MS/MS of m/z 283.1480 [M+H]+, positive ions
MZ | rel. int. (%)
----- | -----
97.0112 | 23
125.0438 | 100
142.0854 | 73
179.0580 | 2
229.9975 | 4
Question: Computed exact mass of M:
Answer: 282.1402
Question: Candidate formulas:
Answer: C14H22N2O2S (+1.9 ppm), C11H23FN2O3S (-2.2 ppm), C10H22N2O7 (-7.0 ppm); 21 CHNOPSFCl formulas within 10 ppm
Question: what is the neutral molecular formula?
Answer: C14H22N2O2S
Question: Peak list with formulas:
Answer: 125.0438 C7H9S+; 97.0112 C5H5S+
Question: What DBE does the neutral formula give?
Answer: 5
Question: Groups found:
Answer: amide; thiophene
Question: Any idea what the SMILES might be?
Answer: CCc1ccsc1CNC(=O)CNC(=O)C(C)(C)C
Question: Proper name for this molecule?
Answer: N-({[(3-ethylthiophen-2-yl)methyl]carbamoyl}methyl)-2,2-dimethylpropanamide
Question: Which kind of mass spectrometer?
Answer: Bruker timsTOF Pro 2
Question: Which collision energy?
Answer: 20 eV
Question: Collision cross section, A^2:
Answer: 238.6
